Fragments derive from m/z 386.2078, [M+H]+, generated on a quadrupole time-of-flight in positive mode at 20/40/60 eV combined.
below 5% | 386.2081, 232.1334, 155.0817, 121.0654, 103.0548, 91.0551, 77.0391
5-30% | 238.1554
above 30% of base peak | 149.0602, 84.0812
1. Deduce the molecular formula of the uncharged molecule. C21H27N3O4
2. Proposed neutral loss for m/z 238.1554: C9H8O2
3. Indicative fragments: 91.0551 = benzyl/tropylium; 84.0812 = tetrahydropyridinium (piperidine type); 77.0391 = phenyl
4. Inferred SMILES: CCc1ccc(O)c(C(=O)N2CCCCC2c2nnc(C3CCOCC3)o2)c1
